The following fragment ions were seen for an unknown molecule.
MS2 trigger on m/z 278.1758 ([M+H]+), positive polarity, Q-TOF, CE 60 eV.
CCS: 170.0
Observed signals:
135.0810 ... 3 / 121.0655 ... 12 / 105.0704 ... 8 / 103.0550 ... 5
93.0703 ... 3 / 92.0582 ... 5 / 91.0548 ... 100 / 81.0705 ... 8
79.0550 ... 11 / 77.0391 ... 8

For [M+H]+ the neutral molecule weighs 278.1758 - 1.0073 = 277.1685.
Mass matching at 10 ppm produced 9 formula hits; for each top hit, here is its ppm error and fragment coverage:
C16H23NO3 +2.6 ppm, 97%
C14H20FN5 -6.3 ppm, 88%
C10H24N5O2P +6.4 ppm, 17%
C9H20FN7O2 +8.2 ppm, 17%
The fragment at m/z 121.0655 argues against C14H20FN5, since only C16H23NO3 gives a fit, namely C8H9O+.
The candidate C16H23NO3 wins on explained fragment intensity; error +2.6 ppm, RDBE 6.
Top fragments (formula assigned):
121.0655 C8H9O+, loss of C8H15NO2
105.0704 C8H9+, loss of C8H15NO3
103.0550 C8H7+, loss of C8H17NO3
91.0548 C7H7+, loss of C9H17NO3; benzyl/tropylium
81.0705 C6H9+, loss of C10H15NO3
79.0550 C6H7+, loss of C10H17NO3
77.0391 C6H5+, loss of C10H19NO3; phenyl
Suggested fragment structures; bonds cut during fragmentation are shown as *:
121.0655 *Cc1ccccc1OC
105.0704 *CCc1ccccc1*
103.0550 *CCc1ccccc1*
91.0548 *Cc1ccccc1*
Output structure COc1ccccc1CCC(=O)NC1CCC(O)CC1, formula C16H23NO3.
